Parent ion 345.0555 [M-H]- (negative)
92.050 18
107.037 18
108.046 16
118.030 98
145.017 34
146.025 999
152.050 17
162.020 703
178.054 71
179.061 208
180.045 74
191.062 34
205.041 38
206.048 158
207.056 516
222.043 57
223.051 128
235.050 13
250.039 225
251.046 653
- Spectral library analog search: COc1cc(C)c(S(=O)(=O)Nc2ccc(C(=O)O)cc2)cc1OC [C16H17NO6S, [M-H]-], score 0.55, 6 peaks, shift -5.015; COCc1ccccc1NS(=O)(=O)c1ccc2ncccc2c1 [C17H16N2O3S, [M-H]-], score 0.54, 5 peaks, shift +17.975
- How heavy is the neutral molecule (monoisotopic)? 346.0623
- What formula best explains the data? C16H14N2O5S
- What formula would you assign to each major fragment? 146.025 C8H4NO2-; 118.030 C7H4NO-
- Top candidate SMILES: CCOc1ccccc1NS(=O)(=O)c1ccc2c(c1)C(=O)NC2=O
- Identity: N-(2-ethoxyphenyl)-1,3-dioxo-2,3-dihydro-1H-isoindole-5-sulfonamide
- MS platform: Bruker timsTOF Pro 2
- Energy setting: 60 eV
- Collision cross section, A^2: 175.1
